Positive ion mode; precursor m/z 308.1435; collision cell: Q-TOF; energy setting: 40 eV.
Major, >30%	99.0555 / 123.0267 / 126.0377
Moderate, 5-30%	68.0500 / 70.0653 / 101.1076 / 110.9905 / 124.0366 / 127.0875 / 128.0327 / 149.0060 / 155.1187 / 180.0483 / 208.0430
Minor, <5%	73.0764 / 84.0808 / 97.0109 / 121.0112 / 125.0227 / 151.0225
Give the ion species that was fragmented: [M+H]+
Which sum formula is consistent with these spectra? C15H21N3O2S
Detected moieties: amide; lactam; secondary amine; pyrrolidine; thiophene
Write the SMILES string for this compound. CN(C(=O)C1CC(=O)N(C)C1c1cccs1)C1CCNC1
